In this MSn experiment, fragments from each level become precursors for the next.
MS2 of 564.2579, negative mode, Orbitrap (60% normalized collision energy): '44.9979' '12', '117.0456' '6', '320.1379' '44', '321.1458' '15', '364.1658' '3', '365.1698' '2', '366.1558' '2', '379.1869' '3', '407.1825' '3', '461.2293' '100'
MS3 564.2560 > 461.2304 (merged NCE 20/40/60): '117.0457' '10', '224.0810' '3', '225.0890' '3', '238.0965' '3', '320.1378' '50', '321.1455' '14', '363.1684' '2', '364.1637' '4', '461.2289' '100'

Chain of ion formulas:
C28H34N7O6- -(C3H5NO3)-> C25H29N6O3-
ADDUCT	[M+HCOO]-
FORMULA	C27H33N7O4
CLASS	Benzenoids > Benzene and substituted derivatives > N-phenylureas
SMILES	CNC(=O)Nc1ccc(-c2nc(N3CC4CCC(C3)O4)c3cnn(C4CCC5(CC4)OCCO5)c3n2)cc1
